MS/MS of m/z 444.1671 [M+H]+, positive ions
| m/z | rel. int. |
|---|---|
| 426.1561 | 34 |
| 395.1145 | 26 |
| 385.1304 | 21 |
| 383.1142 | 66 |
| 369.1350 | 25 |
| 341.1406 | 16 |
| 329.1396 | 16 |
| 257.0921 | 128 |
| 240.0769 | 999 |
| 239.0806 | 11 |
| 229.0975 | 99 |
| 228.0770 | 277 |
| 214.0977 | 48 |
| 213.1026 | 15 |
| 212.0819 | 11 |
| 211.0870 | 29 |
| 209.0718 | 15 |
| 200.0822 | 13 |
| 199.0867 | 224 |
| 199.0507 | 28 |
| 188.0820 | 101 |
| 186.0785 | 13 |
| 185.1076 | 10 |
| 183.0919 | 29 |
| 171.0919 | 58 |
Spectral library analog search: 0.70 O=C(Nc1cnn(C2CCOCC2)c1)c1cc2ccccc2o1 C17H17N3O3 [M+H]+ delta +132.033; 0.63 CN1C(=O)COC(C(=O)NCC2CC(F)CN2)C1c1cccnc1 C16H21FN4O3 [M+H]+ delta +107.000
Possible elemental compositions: C11H28F3N7O4S2 (+0.4 ppm), C17H27ClN7O3P (-0.7 ppm), C15H23FN9O4P (+0.8 ppm), C24H21N5O4 (+1.1 ppm), C22H18FN9O (-4.5 ppm); 99 CHNOPSFCl formulas within 5 ppm
Which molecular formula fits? C24H21N5O4
Based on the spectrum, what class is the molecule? Diazanaphthalenes / Benzodiazines
Biosynthetic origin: Alkaloids > Anthranilic acid alkaloids > Quinazoline alkaloids
Write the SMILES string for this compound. CC1NC2N(C1=O)c1ccccc1C21CC2C(=O)N(C)C(O1)c1nc3ccccc3c(=O)n12
Chemical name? Cottoquinazoline F
Which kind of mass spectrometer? Orbitrap ID-X
Which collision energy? NCE 30%
